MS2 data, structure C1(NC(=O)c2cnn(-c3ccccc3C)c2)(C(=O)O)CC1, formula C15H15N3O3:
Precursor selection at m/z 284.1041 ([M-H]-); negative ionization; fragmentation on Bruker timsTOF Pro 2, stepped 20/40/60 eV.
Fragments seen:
strong (>30%): 284.1038 130.0663 157.0770 213.1024 240.1134 129.0587
medium (5-30%): 106.0660 126.0198
weak (<5%): 80.0500 116.0506 186.0933
